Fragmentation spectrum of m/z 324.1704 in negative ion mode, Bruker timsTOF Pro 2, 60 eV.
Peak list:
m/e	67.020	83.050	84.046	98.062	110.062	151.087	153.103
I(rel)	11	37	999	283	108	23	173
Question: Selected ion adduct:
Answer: [M-H]-
Question: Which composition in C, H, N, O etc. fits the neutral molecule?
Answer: C19H23N3O2
Question: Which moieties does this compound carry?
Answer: amide; benzene ring; indole; piperazine
Question: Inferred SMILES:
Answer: O=C(CCc1c[nH]c2ccccc12)N1CCN(C(=O)C2CC2)CC1
